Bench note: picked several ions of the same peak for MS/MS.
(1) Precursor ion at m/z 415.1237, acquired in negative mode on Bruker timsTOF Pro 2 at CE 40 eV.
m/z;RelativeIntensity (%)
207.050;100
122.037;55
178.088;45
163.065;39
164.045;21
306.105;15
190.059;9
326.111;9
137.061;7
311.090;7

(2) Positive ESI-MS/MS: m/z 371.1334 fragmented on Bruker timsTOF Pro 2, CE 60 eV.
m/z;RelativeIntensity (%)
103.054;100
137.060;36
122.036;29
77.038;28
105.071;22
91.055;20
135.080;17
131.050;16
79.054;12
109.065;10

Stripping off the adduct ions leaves 370.1255 from 415.1237 as [M+HCOO]-; 370.1261 from 371.1334 as [M+H]+.
Chemical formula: C16H17F3N4O3. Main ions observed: from the [M+H]+ precursor, 137.060 C8H9O2+, 135.080 C9H11O+, 103.054 C8H7+, 91.055 C7H7+, 77.038 C6H5+. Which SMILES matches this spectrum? COc1cccc2c1OCC(NC(=O)Nc1cnn(CC(F)(F)F)c1)C2.
